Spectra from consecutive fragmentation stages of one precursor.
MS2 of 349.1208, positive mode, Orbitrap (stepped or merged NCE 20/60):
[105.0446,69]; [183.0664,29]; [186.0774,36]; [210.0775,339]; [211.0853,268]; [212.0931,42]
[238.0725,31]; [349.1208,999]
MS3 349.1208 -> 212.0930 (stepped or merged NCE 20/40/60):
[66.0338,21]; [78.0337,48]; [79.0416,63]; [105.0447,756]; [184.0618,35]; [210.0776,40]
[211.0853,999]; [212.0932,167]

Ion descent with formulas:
C18H14FN6O+ -(C7H4FNO)-> C11H10N5+
1. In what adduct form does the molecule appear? [M+H]+
2. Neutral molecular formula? C18H13FN6O
3. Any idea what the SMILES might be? Cc1c(C(=O)Nc2ccc(F)cc2)cnc2nc(-c3cccnc3)nn12
